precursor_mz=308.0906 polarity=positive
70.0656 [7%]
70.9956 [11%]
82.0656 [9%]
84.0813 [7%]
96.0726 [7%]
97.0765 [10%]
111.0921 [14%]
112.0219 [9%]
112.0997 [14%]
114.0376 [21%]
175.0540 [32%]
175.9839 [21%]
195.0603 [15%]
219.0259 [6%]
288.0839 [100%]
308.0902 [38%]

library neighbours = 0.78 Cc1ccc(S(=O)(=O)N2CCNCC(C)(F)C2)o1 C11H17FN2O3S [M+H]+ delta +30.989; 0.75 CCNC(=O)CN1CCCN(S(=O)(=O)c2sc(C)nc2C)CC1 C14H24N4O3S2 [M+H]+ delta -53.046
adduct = [M+H]+
neutral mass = 307.0824
candidate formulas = C9H19ClFNO7 (-0.3 ppm), C11H18FN3O2S2 (+2.9 ppm), C10H14FN3O7 (+5.7 ppm), C8H16F3N3O4S (+6.4 ppm), C12H19FNO3PS (+8.4 ppm); 53 CHNOPSFCl formulas within 10 ppm
formula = C11H18FN3O2S2
fragments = 288.0839 C11H18N3O2S2+; 175.0540 C6H11N2O2S+; 114.0376 C5H8NS+
smiles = Cc1nc(C)c(S(=O)(=O)N2CCNCC(C)(F)C2)s1
instrument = Bruker timsTOF Pro 2
collision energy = stepped 20/40/60 eV
ccs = 165.9
